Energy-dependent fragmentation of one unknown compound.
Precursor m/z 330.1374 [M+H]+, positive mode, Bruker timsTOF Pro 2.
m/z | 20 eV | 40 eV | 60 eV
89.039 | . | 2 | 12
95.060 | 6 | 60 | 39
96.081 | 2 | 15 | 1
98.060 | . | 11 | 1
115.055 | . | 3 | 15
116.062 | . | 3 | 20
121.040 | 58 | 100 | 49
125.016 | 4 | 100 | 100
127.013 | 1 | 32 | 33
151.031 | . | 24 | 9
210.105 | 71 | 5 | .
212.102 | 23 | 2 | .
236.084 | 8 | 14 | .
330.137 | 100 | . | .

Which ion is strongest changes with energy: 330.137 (C18H21ClN3O+) at the low end, 125.016 (C7H6Cl+) at the high end.
Q: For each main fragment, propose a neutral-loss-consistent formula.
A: 236.084 C13H15ClNO+, 210.105 C12H17ClN+, 151.031 C9H8Cl+, 125.016 C7H6Cl+, 121.040 C6H5N2O+, 116.062 C9H8+, 115.055 C9H7+, 98.060 C5H8NO+
Q: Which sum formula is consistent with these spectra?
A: C18H20ClN3O
Q: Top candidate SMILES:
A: c1cnccc1NC(=O)N1CCCCCC1c1ccc(Cl)cc1
